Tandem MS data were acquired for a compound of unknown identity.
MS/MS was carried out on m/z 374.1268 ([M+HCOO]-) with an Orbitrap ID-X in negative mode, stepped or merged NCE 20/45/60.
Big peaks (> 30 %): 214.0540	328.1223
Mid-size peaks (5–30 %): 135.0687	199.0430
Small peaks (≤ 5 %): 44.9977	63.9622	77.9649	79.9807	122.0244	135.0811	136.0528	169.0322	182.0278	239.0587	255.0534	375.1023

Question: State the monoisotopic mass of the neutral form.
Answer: 329.1297
Question: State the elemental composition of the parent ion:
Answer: C16H24NO7S-
Question: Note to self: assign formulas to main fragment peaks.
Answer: 328.1223 C15H22NO5S-; 214.0540 C9H12NO3S-; 199.0430 C9H11O3S-
Question: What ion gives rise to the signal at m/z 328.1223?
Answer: C15H22NO5S-
Question: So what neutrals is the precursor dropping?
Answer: CH2O2 (formic acid from the adduct) to 328.1223
Question: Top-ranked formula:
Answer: C15H23NO5S
Question: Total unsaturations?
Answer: 5
Question: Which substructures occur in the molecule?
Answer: alcohol, methoxy, sulfonamide, benzene ring
Question: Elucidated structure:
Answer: COc1cc(C)c(C)cc1S(=O)(=O)NCC1(O)CCOCC1
